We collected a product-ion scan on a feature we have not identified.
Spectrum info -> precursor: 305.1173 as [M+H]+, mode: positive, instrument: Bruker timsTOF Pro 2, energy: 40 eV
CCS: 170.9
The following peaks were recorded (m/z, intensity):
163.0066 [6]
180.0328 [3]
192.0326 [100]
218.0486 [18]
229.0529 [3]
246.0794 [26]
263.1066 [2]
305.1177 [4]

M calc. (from [M+H]+): 305.1173 - 1.0073 = 304.1100 Da
formula_candidates=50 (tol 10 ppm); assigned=C15H17ClN4O; error=+3.1 ppm; rdbe=9
Proposed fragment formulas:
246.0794 C13H13ClN3+, loss of C2H5NO
218.0486 C11H9ClN3+, loss of C4H9NO
192.0326 C9H7ClN3+, loss of C6H11NO
180.0328 C8H7ClN3+, loss of C7H11NO
163.0066 C8H4ClN2+, loss of C7H14N2O
Substructure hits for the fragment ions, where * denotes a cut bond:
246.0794 *C1CCN(c2ccc3cc(Cl)cnc3n2)CC1
180.0328 *N(*)c1ccc2cc(Cl)cnc2n1
163.0066 *c1ccc2cc(Cl)cnc2n1
Conclusion: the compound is CC(=O)NC1CCN(c2ccc3cc(Cl)cnc3n2)CC1, formula C15H17ClN4O.
